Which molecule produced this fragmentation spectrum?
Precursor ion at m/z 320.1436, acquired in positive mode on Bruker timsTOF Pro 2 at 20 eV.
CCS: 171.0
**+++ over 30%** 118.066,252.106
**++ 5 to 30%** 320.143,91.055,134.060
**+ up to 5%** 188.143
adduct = [M+H]+
formula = C16H21N3O2S
groups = sulfonamide; benzene ring; pyrazole
smiles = CC1CC(S(=O)(=O)NCc2ccc(Cn3cccn3)cc2)C1
name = 3-methyl-N-({4-[(1H-pyrazol-1-yl)methyl]phenyl}methyl)cyclobutane-1-sulfonamide
